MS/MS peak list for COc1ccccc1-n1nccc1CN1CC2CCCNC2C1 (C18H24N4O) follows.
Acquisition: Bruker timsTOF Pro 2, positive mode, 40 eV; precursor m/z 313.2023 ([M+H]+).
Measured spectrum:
| m/z | rel. int. |
|---|---|
| 187.087 | 999 |
| 159.092 | 268 |
| 160.076 | 149 |
| 170.060 | 89 |
| 132.081 | 87 |
| 146.061 | 82 |
| 120.045 | 60 |
| 172.064 | 60 |
| 133.053 | 49 |
| 142.066 | 46 |
| 115.055 | 38 |
| 117.058 | 38 |
| 118.066 | 35 |
| 134.060 | 35 |
| 130.066 | 27 |
| 169.076 | 23 |
